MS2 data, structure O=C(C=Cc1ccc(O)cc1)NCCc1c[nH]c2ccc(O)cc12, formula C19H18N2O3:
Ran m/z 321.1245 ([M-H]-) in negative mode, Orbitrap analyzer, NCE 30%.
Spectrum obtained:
| m/z | rel. int. |
|---|---|
| 41.998 | 15 |
| 119.049 | 100 |
| 145.029 | 45 |
| 158.060 | 18 |
| 162.055 | 9 |
| 175.087 | 39 |
| 201.066 | 45 |
| 321.123 | 59 |
